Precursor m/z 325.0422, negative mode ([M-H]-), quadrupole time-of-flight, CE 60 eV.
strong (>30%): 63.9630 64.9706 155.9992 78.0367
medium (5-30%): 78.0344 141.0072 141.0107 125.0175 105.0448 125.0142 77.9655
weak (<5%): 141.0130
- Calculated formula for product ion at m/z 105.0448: C6H5N2-
- Loss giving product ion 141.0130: C9H9ClO2
- Molecular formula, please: C14H15ClN2O3S
- Degree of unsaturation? 8
- Substructure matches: methoxy; sulfonamide; benzene ring; pyridine; aryl chloride
- Annotation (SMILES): COc1cc(C)c(Cl)cc1S(=O)(=O)NCc1ccncc1
